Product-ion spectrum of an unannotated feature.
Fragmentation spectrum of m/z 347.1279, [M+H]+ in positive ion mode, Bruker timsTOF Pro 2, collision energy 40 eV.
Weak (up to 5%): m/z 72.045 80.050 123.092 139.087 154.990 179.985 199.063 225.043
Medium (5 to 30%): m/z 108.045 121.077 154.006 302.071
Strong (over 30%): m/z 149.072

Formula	C17H19ClN4O2
Smiles	CCc1nc(C)ncc1C(=O)Nc1ccc(C(=O)N(C)C)c(Cl)c1
